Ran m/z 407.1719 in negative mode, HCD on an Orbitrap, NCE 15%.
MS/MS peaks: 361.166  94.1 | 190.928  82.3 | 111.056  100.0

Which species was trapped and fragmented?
[M+HCOO]-
Deduce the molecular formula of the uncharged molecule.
C21H22N4O2
Determine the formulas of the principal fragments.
361.166 C21H21N4O2-
Resolved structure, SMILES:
c1(C)ccc(NC(=O)N2CCCC2c2nc(-c3ccccc3C)no2)cc1
